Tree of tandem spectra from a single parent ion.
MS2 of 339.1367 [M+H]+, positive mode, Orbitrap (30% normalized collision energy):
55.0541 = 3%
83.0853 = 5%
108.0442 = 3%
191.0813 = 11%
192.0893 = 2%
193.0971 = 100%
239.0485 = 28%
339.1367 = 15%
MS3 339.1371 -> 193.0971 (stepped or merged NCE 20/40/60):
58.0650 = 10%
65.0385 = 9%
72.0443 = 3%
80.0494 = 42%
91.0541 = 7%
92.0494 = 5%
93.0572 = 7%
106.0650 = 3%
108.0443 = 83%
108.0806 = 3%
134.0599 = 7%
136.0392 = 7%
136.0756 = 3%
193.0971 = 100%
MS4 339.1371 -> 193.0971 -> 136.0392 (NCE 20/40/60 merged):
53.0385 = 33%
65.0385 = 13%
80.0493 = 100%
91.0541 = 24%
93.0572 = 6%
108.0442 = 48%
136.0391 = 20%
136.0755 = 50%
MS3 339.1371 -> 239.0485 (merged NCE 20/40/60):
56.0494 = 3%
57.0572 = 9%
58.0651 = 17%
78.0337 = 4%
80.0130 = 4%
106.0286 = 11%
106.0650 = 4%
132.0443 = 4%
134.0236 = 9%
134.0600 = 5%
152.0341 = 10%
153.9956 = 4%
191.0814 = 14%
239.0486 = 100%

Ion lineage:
C16H23N2O4S+ -(C6H10O2S)-> C10H13N2O2+ -(C3H7N)-> C7H6NO2+
C16H23N2O4S+ -(C6H12O)-> C10H11N2O3S+
Formula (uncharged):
C16H22N2O4S
Proposed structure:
CN1CCOc2ccc(NS(=O)(=O)C3CCCCC3)cc2C1=O
